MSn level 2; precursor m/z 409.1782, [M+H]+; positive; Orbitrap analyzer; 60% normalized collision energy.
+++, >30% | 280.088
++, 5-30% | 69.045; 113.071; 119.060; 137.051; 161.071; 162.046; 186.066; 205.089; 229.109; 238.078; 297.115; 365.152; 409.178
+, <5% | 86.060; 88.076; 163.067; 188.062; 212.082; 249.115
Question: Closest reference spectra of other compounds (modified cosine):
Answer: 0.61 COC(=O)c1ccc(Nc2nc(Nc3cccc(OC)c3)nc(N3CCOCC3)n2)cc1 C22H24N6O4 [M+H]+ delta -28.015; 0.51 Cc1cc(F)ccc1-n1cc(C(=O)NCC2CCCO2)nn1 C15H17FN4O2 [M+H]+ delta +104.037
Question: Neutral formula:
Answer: C21H21FN6O2
Question: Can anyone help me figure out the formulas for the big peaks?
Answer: 365.152 C19H18FN6O+, 88.076 C4H10NO+, 86.060 C4H8NO+
Question: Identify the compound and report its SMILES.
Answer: CC(=O)c1cccc(Nc2nc(Nc3cccc(F)c3)nc(N3CCOCC3)n2)c1
